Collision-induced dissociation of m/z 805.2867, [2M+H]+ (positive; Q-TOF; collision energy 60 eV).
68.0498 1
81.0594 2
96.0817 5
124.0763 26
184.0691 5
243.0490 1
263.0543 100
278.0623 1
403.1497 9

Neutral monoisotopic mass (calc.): 402.1413
Which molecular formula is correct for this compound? C21H23FN2O3S
Contained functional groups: sulfone, secondary amine, benzene ring, aryl fluoride
Can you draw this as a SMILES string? CCc1onc(C)c1CNC(c1ccc(F)cc1)c1cccc(S(C)(=O)=O)c1
